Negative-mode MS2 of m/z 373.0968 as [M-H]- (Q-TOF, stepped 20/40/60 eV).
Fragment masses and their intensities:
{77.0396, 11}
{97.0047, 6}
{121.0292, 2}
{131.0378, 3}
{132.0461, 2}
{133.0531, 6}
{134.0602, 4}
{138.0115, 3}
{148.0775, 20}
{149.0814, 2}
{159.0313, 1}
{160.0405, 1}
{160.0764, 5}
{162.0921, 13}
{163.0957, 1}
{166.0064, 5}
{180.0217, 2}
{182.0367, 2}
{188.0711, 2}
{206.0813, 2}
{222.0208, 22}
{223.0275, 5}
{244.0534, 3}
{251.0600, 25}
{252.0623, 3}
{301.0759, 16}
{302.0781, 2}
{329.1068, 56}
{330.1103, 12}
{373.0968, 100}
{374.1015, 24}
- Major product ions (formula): 329.1068 C18H18ClN2O2-, 301.0759 C16H14ClN2O2-, 251.0600 C12H12ClN2O2-, 162.0921 C10H12NO-, 148.0775 C9H10NO-
- Empirical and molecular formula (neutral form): C19H19ClN2O4
- Rings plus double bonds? 11
- Functional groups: carboxylic acid, amide, benzene ring, aryl chloride
- 2D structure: CCN(CC(=O)NCc1ccc(Cl)cc1)C(=O)c1ccc(C(=O)O)cc1
